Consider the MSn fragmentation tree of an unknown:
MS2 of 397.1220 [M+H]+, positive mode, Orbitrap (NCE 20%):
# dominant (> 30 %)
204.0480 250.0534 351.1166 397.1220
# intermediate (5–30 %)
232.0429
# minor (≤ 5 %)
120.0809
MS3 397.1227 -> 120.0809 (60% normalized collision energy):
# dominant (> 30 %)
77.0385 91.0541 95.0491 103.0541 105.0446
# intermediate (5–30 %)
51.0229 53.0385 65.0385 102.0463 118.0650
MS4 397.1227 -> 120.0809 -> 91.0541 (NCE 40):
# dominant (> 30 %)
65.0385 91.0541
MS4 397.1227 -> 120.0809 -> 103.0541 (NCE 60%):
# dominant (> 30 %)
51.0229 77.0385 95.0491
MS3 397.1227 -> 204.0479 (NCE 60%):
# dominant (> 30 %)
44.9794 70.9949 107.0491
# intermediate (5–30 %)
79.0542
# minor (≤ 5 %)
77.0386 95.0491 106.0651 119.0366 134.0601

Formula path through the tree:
C21H21N2O4S+ -(C13H11NO4S)-> C8H10N+ -(CH3N)-> C7H7+
C21H21N2O4S+ -(C13H11NO4S)-> C8H10N+ -(H3N)-> C8H7+
C21H21N2O4S+ -(C10H11NO3)-> C11H10NOS+
Formula: C21H20N2O4S
Smiles: COc1ccccc1-c1nc(CC(=O)NC(Cc2ccccc2)C(=O)O)cs1
